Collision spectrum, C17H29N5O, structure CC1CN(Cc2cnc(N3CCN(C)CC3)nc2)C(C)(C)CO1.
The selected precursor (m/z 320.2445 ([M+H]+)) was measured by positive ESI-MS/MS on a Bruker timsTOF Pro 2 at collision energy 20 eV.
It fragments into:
LARGE, > 30 %: 191.1284 / 193.1458 / 320.2448. MEDIUM, 5–30 %: 136.0880 / 194.1553. SMALL, ≤ 5 %: 128.1075 / 134.0688.
CCS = 190.1
